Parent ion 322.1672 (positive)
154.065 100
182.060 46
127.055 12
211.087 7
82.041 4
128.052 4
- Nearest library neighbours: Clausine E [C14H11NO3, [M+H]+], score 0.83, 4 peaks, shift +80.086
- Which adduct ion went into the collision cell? [M+H]+
- What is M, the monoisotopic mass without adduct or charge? 321.1590
- State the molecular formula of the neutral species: C18H19N5O
- Deduce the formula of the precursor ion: C18H20N5O+
- Annotated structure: CC(C)n1ncnc1CNC(=O)c1cncc(-c2ccccc2)c1
- Which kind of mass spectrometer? Bruker timsTOF Pro 2
- Energy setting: 40 eV
- CCS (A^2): 187.9
